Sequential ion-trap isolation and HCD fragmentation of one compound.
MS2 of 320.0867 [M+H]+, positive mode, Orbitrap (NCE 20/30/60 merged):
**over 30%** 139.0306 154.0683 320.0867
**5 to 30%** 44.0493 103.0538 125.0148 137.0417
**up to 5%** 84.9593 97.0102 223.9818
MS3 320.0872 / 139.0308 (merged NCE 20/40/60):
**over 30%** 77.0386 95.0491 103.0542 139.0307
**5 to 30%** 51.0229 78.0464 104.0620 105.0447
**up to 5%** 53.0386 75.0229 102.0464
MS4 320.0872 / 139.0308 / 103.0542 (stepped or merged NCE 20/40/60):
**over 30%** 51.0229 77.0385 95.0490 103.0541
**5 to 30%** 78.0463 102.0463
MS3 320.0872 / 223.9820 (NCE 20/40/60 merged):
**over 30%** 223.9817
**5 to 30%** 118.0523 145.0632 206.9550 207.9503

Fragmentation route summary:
C17H19ClNOS+, minus C9H11NOS gives C8H8Cl+, minus ClH gives C8H7+
Deduce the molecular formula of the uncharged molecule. C17H18ClNOS
Connectivity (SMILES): O=C(CCc1cccc(Cl)c1)N1CCC(c2ccsc2)C1
